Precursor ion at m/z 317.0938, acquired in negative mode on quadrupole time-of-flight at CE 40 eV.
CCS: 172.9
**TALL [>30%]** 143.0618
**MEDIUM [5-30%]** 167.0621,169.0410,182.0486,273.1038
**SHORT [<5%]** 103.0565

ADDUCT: [M-H]-
NEUTRAL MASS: 318.1004
FORMULA: C19H14N2O3
NEUTRAL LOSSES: CO2 (carbon dioxide) to 273.1038
RDBE: 14
GROUPS: lactone, amide, benzene ring, pyridine
SMILES: c1ccc(NC(=O)C2Cc3ccccc3C(=O)O2)c2cccnc12
